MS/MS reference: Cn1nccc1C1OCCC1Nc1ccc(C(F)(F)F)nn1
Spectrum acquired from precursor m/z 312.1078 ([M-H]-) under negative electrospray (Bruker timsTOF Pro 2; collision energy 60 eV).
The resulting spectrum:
{"msms": [[81.0463, 19], [94.0104, 100], [111.9992, 15], [114.0156, 24], [153.0272, 16], [162.0283, 49], [183.0553, 13], [198.0770, 21]]}
CCS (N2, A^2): 166.2
